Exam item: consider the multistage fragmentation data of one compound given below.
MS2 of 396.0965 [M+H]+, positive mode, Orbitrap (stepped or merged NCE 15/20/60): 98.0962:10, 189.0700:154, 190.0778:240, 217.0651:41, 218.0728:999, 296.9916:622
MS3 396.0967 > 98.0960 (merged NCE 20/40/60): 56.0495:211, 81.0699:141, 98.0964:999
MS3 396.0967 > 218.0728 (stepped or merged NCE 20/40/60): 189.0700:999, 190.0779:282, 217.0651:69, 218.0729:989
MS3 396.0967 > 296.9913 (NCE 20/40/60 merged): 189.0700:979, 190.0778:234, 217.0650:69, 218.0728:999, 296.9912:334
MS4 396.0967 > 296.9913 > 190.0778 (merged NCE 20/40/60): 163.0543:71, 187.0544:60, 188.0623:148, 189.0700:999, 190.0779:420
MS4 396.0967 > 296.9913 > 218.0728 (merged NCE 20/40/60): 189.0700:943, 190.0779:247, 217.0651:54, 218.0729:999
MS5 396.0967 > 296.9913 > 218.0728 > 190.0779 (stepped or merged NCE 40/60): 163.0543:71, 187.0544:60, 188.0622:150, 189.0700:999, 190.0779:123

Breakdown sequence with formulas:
C22H23BrNO+ -(C16H11BrO)-> C6H12N+
C22H23BrNO+ -(C6H13BrN)-> C16H10O+
C22H23BrNO+ -(C6H13N)-> C16H10BrO+ -(CBrO)-> C15H10+
C22H23BrNO+ -(C6H13N)-> C16H10BrO+ -(Br)-> C16H10O+ -(CO)-> C15H10+
formula	C22H22BrNO
class	Indanes / Indanones
smiles	C1CCCCC1NC1C(=Cc2ccccc2)C(=O)c2ccc(Br)cc21
